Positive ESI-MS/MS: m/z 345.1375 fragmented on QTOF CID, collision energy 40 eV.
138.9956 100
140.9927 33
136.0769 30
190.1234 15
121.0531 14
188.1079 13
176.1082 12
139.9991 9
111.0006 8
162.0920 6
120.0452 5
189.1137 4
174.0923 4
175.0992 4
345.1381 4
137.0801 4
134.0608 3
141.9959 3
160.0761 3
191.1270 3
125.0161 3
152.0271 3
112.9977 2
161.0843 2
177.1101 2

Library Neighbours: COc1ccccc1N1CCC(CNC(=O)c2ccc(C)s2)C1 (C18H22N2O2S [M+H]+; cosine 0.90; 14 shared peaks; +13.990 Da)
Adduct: [M+H]+
Formula: C19H21ClN2O2
Precursor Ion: C19H22ClN2O2+
Fragments: 190.1234 C12H16NO+, 138.9956 C7H4ClO+, 136.0769 C8H10NO+
Groups: amide, methoxy, aniline nitrogen, benzene ring, pyrrolidine, aryl chloride
Smiles: COc1ccccc1N1CCC(CNC(=O)c2ccccc2Cl)C1
